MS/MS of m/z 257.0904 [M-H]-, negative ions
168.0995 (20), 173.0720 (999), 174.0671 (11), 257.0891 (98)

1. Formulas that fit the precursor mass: C12H13F3N2O (-1.2 ppm), C14H17ClF2 (-3.9 ppm), C9H15ClN6O (-7.4 ppm); 23 CHNOPSFCl formulas within 10 ppm
2. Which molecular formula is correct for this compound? C12H13F3N2O
3. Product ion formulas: 173.0720 C10H9N2O-
4. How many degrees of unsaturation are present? 6
5. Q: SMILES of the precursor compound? O=C(CC(F)(F)F)Nc1ccc2c(c1)CCCN2
6. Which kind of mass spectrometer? Bruker timsTOF Pro 2
7. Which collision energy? 20 eV
8. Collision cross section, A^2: 158.1
